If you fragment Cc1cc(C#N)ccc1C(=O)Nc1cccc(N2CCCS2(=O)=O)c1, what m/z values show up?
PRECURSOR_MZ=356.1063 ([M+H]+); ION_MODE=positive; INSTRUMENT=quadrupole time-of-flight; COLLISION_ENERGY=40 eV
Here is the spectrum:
> 30 %: m/z 144.0452 [C9H6NO+]
5–30 %: m/z 116.0502 [C8H6N+], 122.0605 [C7H8NO+], 147.0560 [C8H7N2O+], 264.1140 [C16H14N3O+]
≤ 5 %: m/z 89.0388 [C7H5+], 118.0648 [C8H8N+], 130.0657 [C9H8N+], 246.1037 [C16H12N3+]
Collision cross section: 185.3
